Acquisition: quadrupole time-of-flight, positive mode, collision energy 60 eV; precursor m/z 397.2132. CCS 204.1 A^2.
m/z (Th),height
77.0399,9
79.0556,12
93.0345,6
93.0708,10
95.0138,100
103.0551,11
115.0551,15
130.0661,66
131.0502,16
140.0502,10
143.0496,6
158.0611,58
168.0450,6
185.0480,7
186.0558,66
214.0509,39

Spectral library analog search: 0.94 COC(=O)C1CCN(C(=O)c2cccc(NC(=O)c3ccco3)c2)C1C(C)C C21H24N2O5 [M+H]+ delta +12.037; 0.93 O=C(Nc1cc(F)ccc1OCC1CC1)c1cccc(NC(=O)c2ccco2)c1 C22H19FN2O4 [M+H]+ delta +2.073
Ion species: [M+H]+
What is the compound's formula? C23H28N2O4
What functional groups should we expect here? amide; benzene ring; furan
What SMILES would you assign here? CCOC1CC(NC(=O)c2cccc(NC(=O)c3ccco3)c2)C12CCCCC2
